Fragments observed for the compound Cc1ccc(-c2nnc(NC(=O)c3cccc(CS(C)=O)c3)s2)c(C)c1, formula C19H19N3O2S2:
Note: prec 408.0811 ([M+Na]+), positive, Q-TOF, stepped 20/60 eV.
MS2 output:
- (345.0895 100) <C18H16N3NaOS+>
- (408.0775 67) <C19H19N3NaO2S2+>
- (346.1035 17)
- (346.0864 10)
- (179.1142 4)
Ion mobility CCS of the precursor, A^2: 203.8
